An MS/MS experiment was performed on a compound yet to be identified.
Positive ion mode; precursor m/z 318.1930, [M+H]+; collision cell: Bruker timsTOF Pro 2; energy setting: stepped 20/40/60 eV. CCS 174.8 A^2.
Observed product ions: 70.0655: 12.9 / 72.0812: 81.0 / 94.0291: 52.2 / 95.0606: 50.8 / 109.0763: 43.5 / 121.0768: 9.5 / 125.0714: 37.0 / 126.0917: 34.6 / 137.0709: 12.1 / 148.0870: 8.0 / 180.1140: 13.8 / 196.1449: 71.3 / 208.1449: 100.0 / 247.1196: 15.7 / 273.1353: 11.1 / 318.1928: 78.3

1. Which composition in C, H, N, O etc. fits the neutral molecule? C16H23N5O2
2. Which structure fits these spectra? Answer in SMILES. CCN1CCOC(CNC(=O)c2ccc[nH]2)C1c1cnn(C)c1
